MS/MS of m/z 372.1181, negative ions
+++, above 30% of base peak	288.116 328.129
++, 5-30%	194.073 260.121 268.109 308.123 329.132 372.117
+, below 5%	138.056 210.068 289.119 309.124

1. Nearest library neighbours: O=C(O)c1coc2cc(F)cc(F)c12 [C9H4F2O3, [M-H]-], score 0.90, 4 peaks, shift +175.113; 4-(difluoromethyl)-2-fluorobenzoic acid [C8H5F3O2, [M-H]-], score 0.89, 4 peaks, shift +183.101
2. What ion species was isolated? [M-H]-
3. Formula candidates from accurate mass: C16H18F3N3O4 (+1.2 ppm), C14H15N9O4 (+1.8 ppm), C15H26Cl2FNO4 (+8.3 ppm); 103 CHNOPSFCl formulas within 10 ppm
4. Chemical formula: C16H18F3N3O4
5. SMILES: CCc1oc(C(=O)NC(c2c(C)nn(C)c2C)C(F)(F)F)cc1C(=O)O
6. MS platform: Bruker timsTOF Pro 2
7. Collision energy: 20 eV
8. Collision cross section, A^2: 194.8
